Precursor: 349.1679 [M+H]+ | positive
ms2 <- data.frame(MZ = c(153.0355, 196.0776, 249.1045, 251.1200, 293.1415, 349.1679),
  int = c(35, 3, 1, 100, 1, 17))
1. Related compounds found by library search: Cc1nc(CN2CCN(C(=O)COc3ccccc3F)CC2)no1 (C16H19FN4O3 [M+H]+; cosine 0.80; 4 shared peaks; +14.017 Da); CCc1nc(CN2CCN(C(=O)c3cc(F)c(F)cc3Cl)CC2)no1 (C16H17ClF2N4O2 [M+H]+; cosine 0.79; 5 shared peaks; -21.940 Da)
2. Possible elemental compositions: C11H27Cl2FN6O (-0.3 ppm), C16H29Cl2F3 (+2.2 ppm), C17H21FN4O3 (+2.5 ppm), C14H26Cl2N6 (+2.9 ppm), C11H26ClFN4O5 (+8.8 ppm); 58 CHNOPSFCl formulas within 10 ppm
3. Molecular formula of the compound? C17H21FN4O3
4. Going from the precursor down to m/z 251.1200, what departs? C4H6N2O
5. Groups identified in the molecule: amide, methoxy, tertiary amine, benzene ring, piperazine, aryl fluoride
6. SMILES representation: CCc1nc(CN2CCN(C(=O)c3cc(F)ccc3OC)CC2)no1
7. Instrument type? Bruker timsTOF Pro 2
8. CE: 20 eV
9. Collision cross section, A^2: 184.2
